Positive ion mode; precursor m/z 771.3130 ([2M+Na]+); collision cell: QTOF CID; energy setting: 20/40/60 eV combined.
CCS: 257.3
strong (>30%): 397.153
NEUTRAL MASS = 374.1630
FORMULA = C23H22N2O3
